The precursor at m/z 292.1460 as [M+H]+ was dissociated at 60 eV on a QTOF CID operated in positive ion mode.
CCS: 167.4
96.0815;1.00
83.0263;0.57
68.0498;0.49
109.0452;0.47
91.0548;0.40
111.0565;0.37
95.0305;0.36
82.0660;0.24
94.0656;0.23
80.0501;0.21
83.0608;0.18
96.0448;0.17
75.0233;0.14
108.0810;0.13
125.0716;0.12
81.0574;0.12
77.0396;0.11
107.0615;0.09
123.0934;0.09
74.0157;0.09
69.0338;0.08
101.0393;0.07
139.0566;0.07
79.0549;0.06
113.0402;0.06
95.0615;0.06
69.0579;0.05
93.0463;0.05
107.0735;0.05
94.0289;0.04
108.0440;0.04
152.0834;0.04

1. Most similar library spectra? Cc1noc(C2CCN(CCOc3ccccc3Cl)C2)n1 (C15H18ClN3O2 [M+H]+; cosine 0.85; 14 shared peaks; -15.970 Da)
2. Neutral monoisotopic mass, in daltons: 291.1383
3. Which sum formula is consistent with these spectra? C15H18FN3O2
4. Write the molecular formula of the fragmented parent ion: C15H19FN3O2+
5. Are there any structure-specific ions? 109.0452 = fluorobenzyl
6. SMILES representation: Cc1noc(C2CCN(CCOc3ccccc3F)C2)n1
